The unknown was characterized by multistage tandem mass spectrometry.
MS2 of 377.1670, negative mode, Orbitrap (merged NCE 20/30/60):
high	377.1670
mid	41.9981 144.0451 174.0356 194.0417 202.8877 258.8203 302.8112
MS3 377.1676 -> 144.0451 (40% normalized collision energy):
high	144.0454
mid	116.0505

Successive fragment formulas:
C20H23F2N2O3- -(C11H17F2NO2)-> C9H6NO-
- The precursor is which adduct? [M-H]-
- Top-ranked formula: C20H24F2N2O3
- Assigned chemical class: Quinoline carboxamides
- Structure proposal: CC(C)(O)C1CCC(NC(=O)c2cnc3cc(OC(F)F)ccc3c2)CC1
- Identify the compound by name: HPGDS inhibitor 2
